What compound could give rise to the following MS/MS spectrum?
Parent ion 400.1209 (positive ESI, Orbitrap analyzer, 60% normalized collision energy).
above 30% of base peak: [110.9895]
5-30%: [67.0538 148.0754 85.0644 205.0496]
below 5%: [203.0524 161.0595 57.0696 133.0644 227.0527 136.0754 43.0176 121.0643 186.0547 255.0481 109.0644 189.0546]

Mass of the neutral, [M+H]+ basis: 400.1209 - 1.0073 = 399.1136 Da
81 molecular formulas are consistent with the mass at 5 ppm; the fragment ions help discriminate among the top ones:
C19H23F2NO2S2 -0.5 ppm, 99%
C21H21NO5S -1.1 ppm, 100%
C16H22ClN5O3S +1.1 ppm, 99%
C12H23FN5O5PS -1.3 ppm, 99%
C15H22N5O4PS +1.5 ppm, 100%
Coverage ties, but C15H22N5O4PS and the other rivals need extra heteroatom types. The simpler C21H21NO5S is right (-1.1 ppm; RDBE 12).
Explaining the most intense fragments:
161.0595 C10H9O2+, loss of C11H13NO3S
148.0754 C9H10NO+, loss of C12H12O4S
110.9895 C5H3OS+, loss of C16H19NO4
85.0644 C5H9O+, loss of C16H13NO4S
67.0538 C5H7+, loss of C16H15NO5S
Which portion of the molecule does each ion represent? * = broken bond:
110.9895 *C(=O)c1cccs1
85.0644 *CC1CCCO1
Here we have 4-hydroxy-2-(3-methoxyphenyl)-1-(oxolan-2-ylmethyl)-3-(thiophene-2-carbonyl)-2H-pyrrol-5-one, C21H21NO5S, whose SMILES is C1(CN2C(=O)C(O)=C(C(=O)c3cccs3)C2c2cccc(OC)c2)CCCO1.
